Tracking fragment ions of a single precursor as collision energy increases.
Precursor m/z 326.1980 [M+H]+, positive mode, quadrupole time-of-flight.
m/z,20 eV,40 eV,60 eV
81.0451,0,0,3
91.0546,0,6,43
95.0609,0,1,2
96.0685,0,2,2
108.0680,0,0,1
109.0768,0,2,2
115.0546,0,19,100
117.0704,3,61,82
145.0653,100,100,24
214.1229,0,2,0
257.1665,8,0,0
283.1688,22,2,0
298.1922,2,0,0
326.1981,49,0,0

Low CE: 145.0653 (C10H9O+) most intense. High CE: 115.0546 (C9H7+) most intense.
Formula	C18H23N5O
Smiles	CN(C)C1CN(C(=O)c2cccc3c2CCC3)CC1n1ccnn1
